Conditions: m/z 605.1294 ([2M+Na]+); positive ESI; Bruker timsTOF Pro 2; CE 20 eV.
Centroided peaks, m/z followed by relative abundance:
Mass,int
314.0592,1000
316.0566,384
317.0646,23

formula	C12H18ClNO3S
rdbe	4
